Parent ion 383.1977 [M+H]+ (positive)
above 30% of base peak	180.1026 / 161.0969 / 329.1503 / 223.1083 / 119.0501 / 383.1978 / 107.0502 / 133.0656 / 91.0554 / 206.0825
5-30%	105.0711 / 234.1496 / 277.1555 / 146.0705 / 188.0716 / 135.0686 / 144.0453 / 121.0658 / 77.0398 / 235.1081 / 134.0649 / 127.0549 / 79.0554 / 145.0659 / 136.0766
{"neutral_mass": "382.1893", "formula": "C22H26N2O4", "precursor_ion": "C22H27N2O4+", "fragments": "329.1503 C18H21N2O4+; 180.1026 C10H14NO2+; 161.0969 C11H13O+", "diagnostic_ions": "91.0554 = benzyl/tropylium", "smiles": "C1CC1COc1ccccc1CNC(=O)N1CCOC(c2cccc(O)c2)C1", "instrument": "Bruker timsTOF Pro 2", "collision_energy": "stepped 20/40/60 eV", "ccs": "276.6"}
